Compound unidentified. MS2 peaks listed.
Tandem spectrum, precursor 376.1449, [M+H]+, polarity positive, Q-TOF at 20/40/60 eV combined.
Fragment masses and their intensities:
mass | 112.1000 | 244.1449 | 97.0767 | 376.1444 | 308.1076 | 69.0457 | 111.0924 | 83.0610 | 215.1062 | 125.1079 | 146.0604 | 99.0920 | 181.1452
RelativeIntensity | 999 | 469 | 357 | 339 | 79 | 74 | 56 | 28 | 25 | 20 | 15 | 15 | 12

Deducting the [M+H]+ adduct from the precursor gives 376.1449 - 1.0073 = 375.1376 Da.
98 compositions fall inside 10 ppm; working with C17H21N5O3S (+3.0 ppm; RDBE 10).
Fragments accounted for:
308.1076 C14H18N3O3S+, loss of C3H4N2
112.1000 C6H12N2+, loss of C11H10N3O3S
111.0924 C6H11N2+, loss of C11H11N3O3S
97.0767 C5H9N2+, loss of C12H13N3O3S
69.0457 C3H5N2+, loss of C14H17N3O3S
Verdict: CCN1CCN(S(=O)(=O)Cc2noc3ccccc23)CC1c1ncc[nH]1 (formula C17H21N5O3S).
